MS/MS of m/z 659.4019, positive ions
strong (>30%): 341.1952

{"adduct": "[2M+Na]+", "neutral_mass": "318.2056", "formula": "C17H26N4O2", "fragments": "341.1952 C17H26N4NaO2+", "instrument": "Bruker timsTOF Pro 2", "collision_energy": "20/40/60 eV combined", "ccs": "254.2"}
